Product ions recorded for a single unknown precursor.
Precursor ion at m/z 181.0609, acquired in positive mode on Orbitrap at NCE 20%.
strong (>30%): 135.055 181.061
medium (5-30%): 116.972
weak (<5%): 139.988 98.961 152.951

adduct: [M+H]+
formula: C8H8N2O3
smiles: O=C(O)CNC(=O)c1cccnc1
name: Nicotinuric acid
